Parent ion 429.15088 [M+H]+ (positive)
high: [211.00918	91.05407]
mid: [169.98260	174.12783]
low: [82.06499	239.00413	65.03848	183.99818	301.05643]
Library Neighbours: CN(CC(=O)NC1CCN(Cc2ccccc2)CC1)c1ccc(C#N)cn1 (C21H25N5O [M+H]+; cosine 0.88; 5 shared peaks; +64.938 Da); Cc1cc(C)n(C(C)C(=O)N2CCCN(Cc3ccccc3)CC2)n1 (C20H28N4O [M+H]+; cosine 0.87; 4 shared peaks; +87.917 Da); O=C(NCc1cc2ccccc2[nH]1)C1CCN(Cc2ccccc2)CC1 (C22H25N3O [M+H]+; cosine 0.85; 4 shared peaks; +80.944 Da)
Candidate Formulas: C28H17FN4 (-0.3 ppm), C22H25ClN4OS (-0.4 ppm), C10H25ClF3N8O3P (+1.9 ppm); 110 CHNOPSFCl formulas within 5 ppm
Formula: C22H25ClN4OS
Fragments: 211.00918 C9H8ClN2S+; 174.12783 C12H16N+; 169.98260 C7H5ClNS+; 91.05407 C7H7+; 82.06499 C5H8N+
Groups: amide; tertiary amine; benzene ring; piperidine; thiazole; aryl chloride
Smiles: CN(CC(=O)NC1CCN(Cc2ccccc2)CC1)c1nc2c(Cl)cccc2s1
Instrument: Orbitrap ID-X
Collision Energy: 60% (normalized)
